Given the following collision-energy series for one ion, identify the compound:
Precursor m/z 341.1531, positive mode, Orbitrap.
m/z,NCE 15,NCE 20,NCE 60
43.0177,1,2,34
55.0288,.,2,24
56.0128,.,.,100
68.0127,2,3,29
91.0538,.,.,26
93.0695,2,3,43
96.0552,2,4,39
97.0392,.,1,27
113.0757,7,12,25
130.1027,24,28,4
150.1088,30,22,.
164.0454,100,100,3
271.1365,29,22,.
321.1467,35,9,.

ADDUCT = [M+H]+
FRAGMENTS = 321.1467 C14H18FN6O2+; 150.1088 C7H14F2N+; 130.1027 C7H13FN+; 113.0757 C7H10F+; 97.0392 C4H5N2O+; 93.0695 C7H9+; 91.0538 C7H7+; 68.0127 C3H2NO+
FORMULA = C14H18F2N6O2
SMILES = Cc1nc(Cn2cc(C(=O)NCC3CCC(F)(F)CC3)nn2)no1
